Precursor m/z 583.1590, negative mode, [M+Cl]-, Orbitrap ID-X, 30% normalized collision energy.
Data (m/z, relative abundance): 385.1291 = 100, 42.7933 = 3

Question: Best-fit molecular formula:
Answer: C27H32O12
Question: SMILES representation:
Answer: COc1ccc(-c2oc3c(CCC(C)(C)O)c(OC4OC(CO)C(O)C(O)C4O)cc(O)c3c(=O)c2O)cc1
Question: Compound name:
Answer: Maohuoside A
